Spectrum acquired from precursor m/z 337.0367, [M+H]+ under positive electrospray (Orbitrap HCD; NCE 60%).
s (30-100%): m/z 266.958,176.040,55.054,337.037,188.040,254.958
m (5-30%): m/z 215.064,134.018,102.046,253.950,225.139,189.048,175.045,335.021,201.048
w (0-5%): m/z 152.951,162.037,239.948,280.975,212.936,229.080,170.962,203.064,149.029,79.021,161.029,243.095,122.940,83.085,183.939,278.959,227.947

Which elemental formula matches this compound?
C15H17BrN2S
Assigned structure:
c1(N2CCCCCC2)nc(-c2ccc(Br)cc2)cs1
